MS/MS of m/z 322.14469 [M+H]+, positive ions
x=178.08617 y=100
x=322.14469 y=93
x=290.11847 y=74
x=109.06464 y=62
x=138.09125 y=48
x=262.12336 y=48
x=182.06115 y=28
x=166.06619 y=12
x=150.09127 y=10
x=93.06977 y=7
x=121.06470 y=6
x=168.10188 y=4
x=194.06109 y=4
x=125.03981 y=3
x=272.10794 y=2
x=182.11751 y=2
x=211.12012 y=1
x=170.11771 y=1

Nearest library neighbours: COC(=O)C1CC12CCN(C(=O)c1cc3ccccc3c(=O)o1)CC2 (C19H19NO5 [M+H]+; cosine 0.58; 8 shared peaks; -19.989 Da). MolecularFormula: C17H20FNO4. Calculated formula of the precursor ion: C17H21FNO4+. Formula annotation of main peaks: 290.11847 C16H17FNO3+, 262.12336 C15H17FNO2+, 182.06115 C9H9FNO2+, 178.08617 C10H12NO2+, 166.06619 C9H9FNO+, 150.09127 C9H12NO+, 138.09125 C8H12NO+, 109.06464 C7H9O+. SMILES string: COC(=O)C1CC12CCN(C(=O)COc1ccc(F)cc1)CC2. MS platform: Orbitrap ID-X. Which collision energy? 20% (normalized).
